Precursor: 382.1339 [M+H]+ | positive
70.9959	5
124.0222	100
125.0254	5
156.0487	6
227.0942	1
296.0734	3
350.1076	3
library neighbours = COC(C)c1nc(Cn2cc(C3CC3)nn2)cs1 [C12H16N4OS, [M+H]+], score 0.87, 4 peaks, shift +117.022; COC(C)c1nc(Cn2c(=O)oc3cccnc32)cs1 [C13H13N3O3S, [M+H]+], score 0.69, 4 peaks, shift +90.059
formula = C19H19N5O2S
rdbe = 13
smiles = COC(C)c1nc(Cn2cnc3c(cnn3-c3ccccc3C)c2=O)cs1
instrument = Bruker timsTOF Pro 2
collision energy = 40 eV
ccs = 194.1
